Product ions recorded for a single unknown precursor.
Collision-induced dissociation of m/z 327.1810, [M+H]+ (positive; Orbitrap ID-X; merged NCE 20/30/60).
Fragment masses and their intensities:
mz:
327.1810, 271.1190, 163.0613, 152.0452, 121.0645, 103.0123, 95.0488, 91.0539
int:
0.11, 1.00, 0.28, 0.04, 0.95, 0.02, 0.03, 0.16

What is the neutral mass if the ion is [M+H]+? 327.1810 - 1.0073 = 326.1737 Da.
Elemental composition C18H22N4O2 (-1.7 ppm, RDBE 10), picked from 17 formulas within 5 ppm.
Assign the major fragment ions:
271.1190 C14H15N4O2+, loss of butene (C4H8)
163.0613 C7H7N4O+, loss of C11H16O
121.0645 C8H9O+, loss of C10H14N4O
95.0488 C6H7O+, loss of C12H16N4O
91.0539 C7H7+, loss of C11H16N4O2; benzyl/tropylium
Which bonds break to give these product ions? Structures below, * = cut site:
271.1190 *n1ncc2c(C)nn(Cc3cccc(OC)c3)c(=O)c21
163.0613 *Cn1nc(C)c2cnn(*)c2c1=O
121.0645 *Cc1cccc(OC)c1
95.0488 *Oc1cccc(*)c1
So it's COc1cccc(Cn2nc(C)c3cnn(C(C)(C)C)c3c2=O)c1, which fits C18H22N4O2.
Similar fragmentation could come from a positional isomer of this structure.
